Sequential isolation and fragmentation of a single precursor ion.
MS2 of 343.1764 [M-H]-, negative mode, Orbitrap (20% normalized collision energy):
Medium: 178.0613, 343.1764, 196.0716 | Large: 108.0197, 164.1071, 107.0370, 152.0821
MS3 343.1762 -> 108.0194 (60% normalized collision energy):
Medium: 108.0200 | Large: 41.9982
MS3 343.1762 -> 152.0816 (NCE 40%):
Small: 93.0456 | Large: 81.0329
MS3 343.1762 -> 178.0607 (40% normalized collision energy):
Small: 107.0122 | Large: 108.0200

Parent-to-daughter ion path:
C18H23N4O3- -(C14H21NO2)-> C4H2N3O-
Molecular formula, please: C18H24N4O3. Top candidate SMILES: C1(n2cc(NC(=O)Nc3ccc(OCCCC)cc3)cn2)CCOC1.
